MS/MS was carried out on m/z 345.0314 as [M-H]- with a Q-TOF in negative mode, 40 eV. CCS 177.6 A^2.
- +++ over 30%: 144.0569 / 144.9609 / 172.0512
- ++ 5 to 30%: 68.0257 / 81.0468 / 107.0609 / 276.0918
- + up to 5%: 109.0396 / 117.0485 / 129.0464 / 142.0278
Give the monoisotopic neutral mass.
346.0388
What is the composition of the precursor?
C16H11Cl2N4O-
Provide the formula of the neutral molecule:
C16H12Cl2N4O
What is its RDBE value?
12
Moieties:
amide, benzene ring, aryl chloride
Structure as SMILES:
O=C(NCc1cccc(-n2cncn2)c1)c1c(Cl)cccc1Cl
